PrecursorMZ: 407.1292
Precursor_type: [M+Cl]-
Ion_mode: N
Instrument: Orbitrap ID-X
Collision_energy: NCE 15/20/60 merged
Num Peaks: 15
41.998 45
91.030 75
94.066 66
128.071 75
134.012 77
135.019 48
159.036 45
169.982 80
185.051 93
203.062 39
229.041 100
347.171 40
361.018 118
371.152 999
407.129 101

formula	C19H21FN4O3
fragments	371.152 C19H20FN4O3-, 185.051 C11H6FN2-, 135.019 C6H3N2O2-, 94.066 C6H8N-, 91.030 C5H3N2-, 41.998 CNO-
diagnostic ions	41.998 = cyanate
name	N-[6-(4-fluorophenoxy)pyridin-3-yl]-octahydropyrazino[2,1-c][1,4]oxazine-8-carboxamide
smiles	N12CCOCC1CN(C(=O)Nc1ccc(Oc3ccc(F)cc3)nc1)CC2
